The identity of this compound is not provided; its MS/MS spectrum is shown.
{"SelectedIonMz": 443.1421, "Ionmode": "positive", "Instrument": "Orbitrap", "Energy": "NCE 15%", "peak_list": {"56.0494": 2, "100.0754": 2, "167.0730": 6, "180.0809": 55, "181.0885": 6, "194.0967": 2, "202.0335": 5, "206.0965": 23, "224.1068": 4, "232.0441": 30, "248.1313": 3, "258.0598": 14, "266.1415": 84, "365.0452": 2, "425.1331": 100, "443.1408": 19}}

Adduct [M+H]+ -> M = 443.1421 - 1.0073 = 442.1348 Da
140 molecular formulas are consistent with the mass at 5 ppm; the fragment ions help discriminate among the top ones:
C18H18N8O6 -0.2 ppm, 70%
C20H21F3N2O6 -0.8 ppm, 70%
C23H23FN2O4S -3.2 ppm, 99%
Highest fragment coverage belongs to C23H23FN2O4S, which deviates by -3.2 ppm and has RDBE 13.
The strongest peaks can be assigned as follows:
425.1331 C23H22FN2O3S+, loss of water (H2O)
258.0598 C11H13FNO3S+, loss of C12H11NO
232.0441 C9H11FNO3S+, loss of C14H13NO
206.0965 C15H12N+, loss of C8H12FNO4S
180.0809 C13H10N+, loss of C10H14FNO4S
Spectrum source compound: O=S(=O)(c1ccc(F)cc1)N(CCO)CC(O)Cn1c2ccccc2c2ccccc21, C23H23FN2O4S.
Some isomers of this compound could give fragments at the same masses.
